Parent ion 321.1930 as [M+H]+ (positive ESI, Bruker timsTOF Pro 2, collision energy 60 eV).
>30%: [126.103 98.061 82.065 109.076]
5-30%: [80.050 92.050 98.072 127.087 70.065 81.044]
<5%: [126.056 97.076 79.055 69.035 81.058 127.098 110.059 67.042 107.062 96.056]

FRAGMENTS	126.103 C6H12N3+; 109.076 C6H9N2+; 98.061 C5H8NO+; 82.065 C5H8N+; 80.050 C5H6N+
FORMULA	C16H24N4O3
RDBE	7
SMILES	CC(C)c1nc(C2CCN(C(=O)C3CCNC(=O)C3)CC2)no1
